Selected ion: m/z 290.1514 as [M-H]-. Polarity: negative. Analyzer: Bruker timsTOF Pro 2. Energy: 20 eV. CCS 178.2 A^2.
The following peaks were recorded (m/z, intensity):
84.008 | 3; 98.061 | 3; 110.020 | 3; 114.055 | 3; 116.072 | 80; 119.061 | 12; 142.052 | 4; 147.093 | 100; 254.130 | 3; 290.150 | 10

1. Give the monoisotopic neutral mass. 291.1583
2. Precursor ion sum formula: C15H20N3O3-
3. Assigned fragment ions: 147.093 C9H11N2-, 142.052 C6H8NO3-, 119.061 C7H7N2-, 116.072 C5H10NO2-, 114.055 C5H8NO2-
4. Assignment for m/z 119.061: C7H7N2-
5. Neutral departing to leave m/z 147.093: C6H9NO3
6. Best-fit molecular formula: C15H21N3O3
7. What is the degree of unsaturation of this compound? 7
8. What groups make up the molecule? alcohol, urea, pyridine, pyrrolidine
9. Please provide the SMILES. O=C(Nc1ccc(C2CCC2)cn1)N1CC(O)CC1CO
